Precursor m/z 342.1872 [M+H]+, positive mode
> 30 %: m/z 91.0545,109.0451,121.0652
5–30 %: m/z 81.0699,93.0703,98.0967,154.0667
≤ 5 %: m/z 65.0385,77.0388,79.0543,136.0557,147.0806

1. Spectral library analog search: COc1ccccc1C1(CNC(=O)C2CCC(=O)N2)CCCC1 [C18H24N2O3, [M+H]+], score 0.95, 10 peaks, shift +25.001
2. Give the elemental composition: C21H24FNO2
3. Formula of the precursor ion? C21H25FNO2+
4. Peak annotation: 121.0652 C8H9O+, 109.0451 C7H6F+, 91.0545 C7H7+
5. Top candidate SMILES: COc1ccccc1C1(CNC(=O)Cc2ccc(F)cc2)CCCC1
6. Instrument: Bruker timsTOF Pro 2
7. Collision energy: 40 eV
8. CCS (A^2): 178.0
